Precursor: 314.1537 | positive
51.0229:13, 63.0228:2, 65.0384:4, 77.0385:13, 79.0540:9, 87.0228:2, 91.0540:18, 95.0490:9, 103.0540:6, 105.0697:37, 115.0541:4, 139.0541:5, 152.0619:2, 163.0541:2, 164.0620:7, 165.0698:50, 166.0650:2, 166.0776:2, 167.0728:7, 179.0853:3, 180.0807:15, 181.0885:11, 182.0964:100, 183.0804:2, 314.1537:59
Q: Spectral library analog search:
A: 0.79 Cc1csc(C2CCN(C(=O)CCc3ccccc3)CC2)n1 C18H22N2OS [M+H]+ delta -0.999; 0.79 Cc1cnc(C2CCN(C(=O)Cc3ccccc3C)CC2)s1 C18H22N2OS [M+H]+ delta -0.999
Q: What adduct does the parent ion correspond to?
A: [M+H]+
Q: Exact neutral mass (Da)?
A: 313.1467
Q: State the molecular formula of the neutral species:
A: C22H19NO
Q: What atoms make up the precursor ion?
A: C22H20NO+
Q: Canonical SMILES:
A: O=C(CCc1ccccc1)Nc1ccc2c(c1)Cc1ccccc1-2
Q: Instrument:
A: Orbitrap ID-X, MSn scans merged into one pseudo-MS2
Q: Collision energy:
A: stepped or merged NCE 20/30/40/60
